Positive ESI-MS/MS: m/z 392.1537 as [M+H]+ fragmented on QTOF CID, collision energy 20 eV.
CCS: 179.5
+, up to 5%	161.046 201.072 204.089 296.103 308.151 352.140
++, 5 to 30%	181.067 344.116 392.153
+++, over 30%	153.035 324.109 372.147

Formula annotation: C18H19F2N5O3
Number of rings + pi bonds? 11
Best-matching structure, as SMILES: CCOc1cc(CN(C)C(=O)c2cnc3c(c2)nnn3C)ccc1OC(F)F
